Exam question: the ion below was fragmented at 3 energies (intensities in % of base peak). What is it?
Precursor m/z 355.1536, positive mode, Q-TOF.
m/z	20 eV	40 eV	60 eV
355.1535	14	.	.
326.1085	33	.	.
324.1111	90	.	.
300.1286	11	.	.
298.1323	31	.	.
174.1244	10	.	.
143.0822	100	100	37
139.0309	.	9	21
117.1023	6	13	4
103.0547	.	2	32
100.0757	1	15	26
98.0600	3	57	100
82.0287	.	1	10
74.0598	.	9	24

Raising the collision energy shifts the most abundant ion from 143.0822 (C6H11N2O2+) to 98.0600 (C5H8NO+).
{"adduct": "[M+H]+", "fragments": "324.1111 C15H19ClN3O3+, 298.1323 C14H21ClN3O2+, 174.1244 C7H16N3O2+, 143.0822 C6H11N2O2+, 139.0309 C8H8Cl+, 117.1023 C5H13N2O+, 103.0547 C8H7+, 100.0757 C5H10NO+", "formula": "C16H23ClN4O3", "smiles": "c1cc(Cl)cc(CCNC(=O)N2CCOC(CNC(=O)NC)C2)c1", "name": "N-[2-(3-chlorophenyl)ethyl]-2-{[(methylcarbamoyl)amino]methyl}morpholine-4-carboxamide"}
